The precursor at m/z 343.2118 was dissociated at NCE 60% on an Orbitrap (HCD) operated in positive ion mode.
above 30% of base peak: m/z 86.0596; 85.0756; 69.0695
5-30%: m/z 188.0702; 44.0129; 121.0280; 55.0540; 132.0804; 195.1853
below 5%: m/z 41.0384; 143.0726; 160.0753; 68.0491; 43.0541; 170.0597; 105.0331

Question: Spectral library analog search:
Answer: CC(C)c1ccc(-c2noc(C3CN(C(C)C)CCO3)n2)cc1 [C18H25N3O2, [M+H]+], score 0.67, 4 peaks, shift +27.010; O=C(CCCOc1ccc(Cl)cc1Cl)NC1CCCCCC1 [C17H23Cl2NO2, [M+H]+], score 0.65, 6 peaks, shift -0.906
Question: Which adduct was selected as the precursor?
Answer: [M+H]+
Question: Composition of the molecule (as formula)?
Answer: C19H26N4O2
Question: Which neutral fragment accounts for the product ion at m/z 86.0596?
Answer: C15H19N3O
Question: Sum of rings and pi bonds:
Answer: 9
Question: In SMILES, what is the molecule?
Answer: CC1CCCC(NC(=O)CCCn2nnc3ccccc3c2=O)C1C
